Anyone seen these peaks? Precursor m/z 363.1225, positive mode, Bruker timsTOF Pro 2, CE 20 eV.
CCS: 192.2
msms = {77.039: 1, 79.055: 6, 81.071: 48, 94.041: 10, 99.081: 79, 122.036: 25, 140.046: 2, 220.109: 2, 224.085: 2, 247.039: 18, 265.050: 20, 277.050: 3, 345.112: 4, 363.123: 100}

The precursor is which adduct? [M+H]+
Neutral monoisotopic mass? 362.1146
Which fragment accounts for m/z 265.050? C11H10ClN4O2+
Best-fit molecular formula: C17H19ClN4O3
Assigned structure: c1(OCC2CCCCO2)ccc(Cl)cc1NC(=O)c1nccnc1N
